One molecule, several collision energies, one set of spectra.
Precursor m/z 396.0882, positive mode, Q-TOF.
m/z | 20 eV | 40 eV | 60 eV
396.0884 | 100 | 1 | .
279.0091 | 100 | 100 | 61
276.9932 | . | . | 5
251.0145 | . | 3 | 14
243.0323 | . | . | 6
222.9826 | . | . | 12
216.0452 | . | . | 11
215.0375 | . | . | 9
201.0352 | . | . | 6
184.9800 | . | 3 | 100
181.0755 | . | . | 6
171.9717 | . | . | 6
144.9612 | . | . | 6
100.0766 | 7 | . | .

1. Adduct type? [M+H]+
2. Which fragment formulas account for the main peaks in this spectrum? 279.0091 C13H9Cl2N2O+, 251.0145 C12H9Cl2N2+, 222.9826 C10H5Cl2N2+
3. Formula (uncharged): C18H19Cl2N3O3
4. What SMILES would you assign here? CN(C(=O)c1nn(-c2ccc(Cl)cc2Cl)c2c1CCC2)C1COCC1O
